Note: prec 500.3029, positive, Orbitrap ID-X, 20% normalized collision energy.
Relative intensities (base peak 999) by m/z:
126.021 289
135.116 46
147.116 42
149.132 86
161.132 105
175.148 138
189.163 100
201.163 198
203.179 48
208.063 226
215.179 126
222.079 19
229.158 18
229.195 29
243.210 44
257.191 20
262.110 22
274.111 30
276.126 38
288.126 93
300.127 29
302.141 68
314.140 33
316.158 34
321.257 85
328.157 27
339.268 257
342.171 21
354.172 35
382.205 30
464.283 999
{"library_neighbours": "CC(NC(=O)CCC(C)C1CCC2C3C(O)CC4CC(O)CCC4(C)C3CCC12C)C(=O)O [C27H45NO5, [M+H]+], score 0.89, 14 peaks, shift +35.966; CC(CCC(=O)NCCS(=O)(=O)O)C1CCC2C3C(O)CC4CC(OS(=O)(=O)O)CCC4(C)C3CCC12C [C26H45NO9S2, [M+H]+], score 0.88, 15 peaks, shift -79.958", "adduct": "[M+H]+", "formula": "C26H45NO6S", "fragments": "464.283 C26H42NO4S+, 339.268 C24H35O+, 126.021 C2H8NO3S+", "neutral_losses": "H4O2 (two waters) to 464.283", "class": "Lipids and lipid-like molecules > Steroids and steroid derivatives > Bile acids, alcohols and derivatives", "np_class": "Terpenoids / Steroids", "smiles": "CC12CCC(O)CC1CC(O)C1C2CCC2(C)C(C(C)CCC(=O)NCCS(=O)(=O)O)CCC12", "main_genus": "Homo"}
